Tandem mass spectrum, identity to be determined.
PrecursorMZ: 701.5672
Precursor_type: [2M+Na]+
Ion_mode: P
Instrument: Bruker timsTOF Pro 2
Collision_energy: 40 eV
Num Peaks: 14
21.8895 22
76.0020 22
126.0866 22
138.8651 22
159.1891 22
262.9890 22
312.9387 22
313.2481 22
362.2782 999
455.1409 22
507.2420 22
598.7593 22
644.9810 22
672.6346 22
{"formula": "C19H37N3O2", "name": "1-[1-(cyclohexylmethyl)piperidin-4-yl]-3-(2-hydroxypropyl)-3-(propan-2-yl)urea", "smiles": "N1(CC2CCCCC2)CCC(NC(=O)N(CC(C)O)C(C)C)CC1"}
